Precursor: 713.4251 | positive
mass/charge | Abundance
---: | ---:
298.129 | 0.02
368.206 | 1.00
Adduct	[2M+Na]+
Neutral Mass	345.2165
Formula	C18H27N5O2
Name	3-methyl-N-[5-(oxan-4-yl)-1H-pyrazol-3-yl]-1-(pentan-3-yl)-1H-pyrazole-5-carboxamide
Smiles	CCC(CC)n1nc(C)cc1C(=O)Nc1cc(C2CCOCC2)[nH]n1
Instrument	Bruker timsTOF Pro 2
Collision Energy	40 eV
Ccs	284.0
